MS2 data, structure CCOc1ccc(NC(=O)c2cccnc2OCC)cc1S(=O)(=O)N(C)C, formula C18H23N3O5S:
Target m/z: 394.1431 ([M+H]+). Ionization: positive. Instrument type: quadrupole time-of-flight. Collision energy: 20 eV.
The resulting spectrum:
[122.024,0.79] C6H4NO2+, [150.055,1.00] C8H8NO2+, [239.082,0.23] C14H11N2O2+, [245.096,0.23] C10H17N2O3S+, [257.092,0.27] C14H13N2O3+, [285.124,0.13] C16H17N2O3+, [348.101,0.36] C16H18N3O4S+, [366.112,0.67] C16H20N3O5S+, [394.144,0.92] C18H24N3O5S+
